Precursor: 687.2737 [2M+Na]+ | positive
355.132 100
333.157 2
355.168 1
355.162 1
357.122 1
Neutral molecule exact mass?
332.1419
Suggest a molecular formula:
C15H20N6OS
Precursor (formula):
C30H40N12NaO2S2+
Which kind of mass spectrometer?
Bruker timsTOF Pro 2
Which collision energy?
20 eV
Collision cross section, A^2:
256.7
